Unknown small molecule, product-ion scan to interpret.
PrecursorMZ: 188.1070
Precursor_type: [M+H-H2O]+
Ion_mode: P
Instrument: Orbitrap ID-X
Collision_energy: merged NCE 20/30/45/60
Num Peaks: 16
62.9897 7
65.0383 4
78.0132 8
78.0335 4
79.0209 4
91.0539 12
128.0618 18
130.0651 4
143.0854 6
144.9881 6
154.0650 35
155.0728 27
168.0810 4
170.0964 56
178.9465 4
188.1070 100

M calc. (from [M+H-H2O]+): 188.1070 + 17.0033 = 205.1103 Da
Formula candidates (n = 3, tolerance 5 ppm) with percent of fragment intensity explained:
C12H15NO2 0.0 ppm, 66%
Chosen: C12H15NO2. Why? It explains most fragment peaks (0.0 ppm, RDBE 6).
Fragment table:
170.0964 C12H12N+, loss of water (H2O)
155.0728 C11H9N+, loss of CH5O
154.0650 C11H8N+, loss of CH6O
128.0618 C10H8+, loss of C2H6NO
91.0539 C7H7+, loss of C5H7NO
Substructures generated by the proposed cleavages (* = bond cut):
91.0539 *c1ccc(C)cc1*
These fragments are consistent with 5-methyl-2-(pyrrolidin-1-yl)benzoic acid, C12H15NO2 (Cc1ccc(N2CCCC2)c(C(=O)O)c1).
